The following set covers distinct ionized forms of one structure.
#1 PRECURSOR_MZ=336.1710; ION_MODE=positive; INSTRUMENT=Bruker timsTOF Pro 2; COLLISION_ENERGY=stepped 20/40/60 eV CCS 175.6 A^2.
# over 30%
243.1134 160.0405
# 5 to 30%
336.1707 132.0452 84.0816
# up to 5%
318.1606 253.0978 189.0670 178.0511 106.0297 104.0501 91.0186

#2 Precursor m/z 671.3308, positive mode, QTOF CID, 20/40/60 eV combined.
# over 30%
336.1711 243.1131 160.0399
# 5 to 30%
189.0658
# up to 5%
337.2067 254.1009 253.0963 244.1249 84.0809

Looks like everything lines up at 335.1637 from 336.1710 as [M+H]+, 335.1618 from 671.3308 as [2M+H]+ neutral.
Top-ranked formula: C20H21N3O2. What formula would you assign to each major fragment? from the [M+H]+ precursor, 243.1134 C14H15N2O2+, 160.0405 C9H6NO2+, 132.0452 C8H6NO+, 91.0186 C6H3O+, 84.0816 C5H10N+. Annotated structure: Cc1nc2c(C(=O)N3CCCC(Nc4ccccc4)C3)cccc2o1.
